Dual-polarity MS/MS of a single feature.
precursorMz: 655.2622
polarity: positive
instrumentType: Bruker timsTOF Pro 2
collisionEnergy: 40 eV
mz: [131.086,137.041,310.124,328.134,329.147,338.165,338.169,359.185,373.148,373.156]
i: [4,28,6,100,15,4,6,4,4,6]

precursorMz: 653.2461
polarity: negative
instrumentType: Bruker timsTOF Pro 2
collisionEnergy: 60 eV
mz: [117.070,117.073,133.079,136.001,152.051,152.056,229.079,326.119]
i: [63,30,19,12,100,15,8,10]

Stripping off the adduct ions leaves 327.1275 from 655.2622 as [2M+H]+; 327.1267 from 653.2461 as [2M-H]-.
What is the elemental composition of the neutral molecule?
C19H18FNO3
Assign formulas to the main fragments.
from the [2M-H]- precursor, 152.051 C11H6N-, 117.070 C9H9-
Give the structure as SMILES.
Cc1c(F)cccc1C(=O)N1CC(C(=O)O)C(c2ccccc2)C1
